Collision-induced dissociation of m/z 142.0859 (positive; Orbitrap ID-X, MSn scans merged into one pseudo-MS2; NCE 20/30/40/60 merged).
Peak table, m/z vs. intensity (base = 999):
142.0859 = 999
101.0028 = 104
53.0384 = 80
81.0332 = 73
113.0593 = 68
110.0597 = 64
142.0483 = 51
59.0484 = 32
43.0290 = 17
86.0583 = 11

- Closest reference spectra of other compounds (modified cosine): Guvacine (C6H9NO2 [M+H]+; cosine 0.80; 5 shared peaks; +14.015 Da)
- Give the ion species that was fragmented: [M+H]+
- What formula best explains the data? C7H11NO2
- Is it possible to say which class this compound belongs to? Alkaloids and derivatives
- Exam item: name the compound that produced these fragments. Guvacoline
- 2D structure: C1C=C(C(=O)OC)CNC1
- Note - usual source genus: Areca
